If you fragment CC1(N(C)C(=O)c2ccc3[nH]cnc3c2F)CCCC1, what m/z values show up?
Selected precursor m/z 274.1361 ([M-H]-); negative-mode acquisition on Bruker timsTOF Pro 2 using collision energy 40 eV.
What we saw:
strong (>30%): 135.0365 192.0579
medium (5-30%): 134.0289 142.0412 144.0572 171.0434 274.1366
weak (<5%): 133.0208 157.0279 160.0317 190.0425
Collision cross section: 166.5
